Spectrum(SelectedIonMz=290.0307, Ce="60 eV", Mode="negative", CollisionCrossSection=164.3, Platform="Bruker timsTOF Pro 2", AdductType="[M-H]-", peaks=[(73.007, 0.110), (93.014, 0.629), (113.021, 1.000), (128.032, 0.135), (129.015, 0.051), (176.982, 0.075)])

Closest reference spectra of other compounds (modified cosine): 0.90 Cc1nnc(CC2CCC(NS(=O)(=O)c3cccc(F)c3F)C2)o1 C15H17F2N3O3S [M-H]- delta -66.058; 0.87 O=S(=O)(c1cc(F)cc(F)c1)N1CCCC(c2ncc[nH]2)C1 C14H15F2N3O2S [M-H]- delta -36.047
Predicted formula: C11H11F2NO4S
Determine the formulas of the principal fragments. 113.021 C6H3F2-; 93.014 C6H2F-; 73.007 C6H-
Anyone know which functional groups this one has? carboxylic acid; sulfonamide; benzene ring; pyrrolidine; aryl fluoride
Enter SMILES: N1(S(=O)(=O)c2cc(F)cc(F)c2)CCC(C(=O)O)C1
